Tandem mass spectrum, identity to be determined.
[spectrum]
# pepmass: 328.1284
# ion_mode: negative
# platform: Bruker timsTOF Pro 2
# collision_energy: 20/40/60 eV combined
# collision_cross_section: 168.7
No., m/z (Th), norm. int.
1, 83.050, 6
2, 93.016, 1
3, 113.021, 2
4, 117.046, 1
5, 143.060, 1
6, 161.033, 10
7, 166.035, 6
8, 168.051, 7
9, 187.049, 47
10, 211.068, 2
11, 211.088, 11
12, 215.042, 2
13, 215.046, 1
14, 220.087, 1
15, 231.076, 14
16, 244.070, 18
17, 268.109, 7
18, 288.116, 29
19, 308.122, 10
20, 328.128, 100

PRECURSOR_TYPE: [M-H]-. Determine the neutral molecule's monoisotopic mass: 329.1351. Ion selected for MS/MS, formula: C15H17F3N3O2-. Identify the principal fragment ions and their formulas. 308.122 C15H16F2N3O2-; 288.116 C15H15FN3O2-; 244.070 C10H9F3N3O-; 231.076 C10H10F3N2O-; 187.049 C8H6F3N2-. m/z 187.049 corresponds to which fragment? C8H6F3N2-. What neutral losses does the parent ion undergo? FH (hydrogen fluoride) to 308.122. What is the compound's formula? C15H18F3N3O2. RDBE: 7. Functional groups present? amide; alcohol; pyrazole; trifluoromethyl. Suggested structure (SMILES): O=C(C1CCc2[nH]nc(C(F)(F)F)c2C1)N1CC(O)(C2CC2)C1.
